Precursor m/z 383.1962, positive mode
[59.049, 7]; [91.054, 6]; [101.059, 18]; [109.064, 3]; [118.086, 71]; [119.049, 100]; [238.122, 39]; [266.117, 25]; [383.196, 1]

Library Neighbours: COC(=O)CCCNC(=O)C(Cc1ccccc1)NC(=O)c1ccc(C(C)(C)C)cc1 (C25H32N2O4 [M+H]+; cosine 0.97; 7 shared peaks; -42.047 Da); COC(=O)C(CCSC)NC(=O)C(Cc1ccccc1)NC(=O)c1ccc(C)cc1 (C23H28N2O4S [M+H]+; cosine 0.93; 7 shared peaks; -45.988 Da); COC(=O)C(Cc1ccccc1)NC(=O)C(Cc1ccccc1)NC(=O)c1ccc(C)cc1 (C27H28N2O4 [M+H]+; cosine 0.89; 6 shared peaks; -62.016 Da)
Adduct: [M+H]+
Candidate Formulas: C22H26N2O4 (-0.9 ppm), C16H27N6O3P (+1.8 ppm), C19H27FN2O5 (-3.9 ppm), C23H22N6 (-4.4 ppm); 34 CHNOPSFCl formulas within 5 ppm
Formula: C22H26N2O4
Precursor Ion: C22H27N2O4+
Smiles: c1cc(C(=O)NC(Cc2ccccc2)C(=O)NCCCC(=O)OC)ccc1C
Instrument: Orbitrap ID-X
Collision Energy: NCE 15/20/60 merged
